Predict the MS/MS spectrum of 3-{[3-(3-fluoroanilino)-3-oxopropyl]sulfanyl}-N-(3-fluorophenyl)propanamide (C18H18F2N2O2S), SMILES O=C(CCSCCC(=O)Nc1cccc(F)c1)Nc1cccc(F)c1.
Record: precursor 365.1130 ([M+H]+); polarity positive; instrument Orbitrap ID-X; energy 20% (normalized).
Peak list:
143.0161 100 C6H7O2S+
254.0645 29 C12H13FNO2S+
115.0212 18 C5H7OS+
55.0179 17 C3H3O+
166.0664 7 C9H9FNO+
